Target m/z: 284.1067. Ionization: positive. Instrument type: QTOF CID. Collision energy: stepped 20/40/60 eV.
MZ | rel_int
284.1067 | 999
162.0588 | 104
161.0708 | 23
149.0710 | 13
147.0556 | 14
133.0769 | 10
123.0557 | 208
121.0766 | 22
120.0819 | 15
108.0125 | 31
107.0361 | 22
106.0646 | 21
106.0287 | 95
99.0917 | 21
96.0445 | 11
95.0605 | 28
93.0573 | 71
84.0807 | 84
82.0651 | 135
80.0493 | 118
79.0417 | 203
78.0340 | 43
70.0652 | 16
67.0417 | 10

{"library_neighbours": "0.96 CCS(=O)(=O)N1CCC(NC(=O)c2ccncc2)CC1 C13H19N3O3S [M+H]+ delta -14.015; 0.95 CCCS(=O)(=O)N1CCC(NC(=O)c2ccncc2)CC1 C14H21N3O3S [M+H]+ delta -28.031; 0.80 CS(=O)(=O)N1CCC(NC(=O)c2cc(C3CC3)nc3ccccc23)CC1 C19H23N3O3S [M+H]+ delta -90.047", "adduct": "[M+H]+", "formula": "C12H17N3O3S", "fragments": "123.0557 C6H7N2O+, 82.0651 C5H8N+, 79.0417 C5H5N+", "smiles": "CS(=O)(=O)N1CCC(NC(=O)c2ccncc2)CC1"}
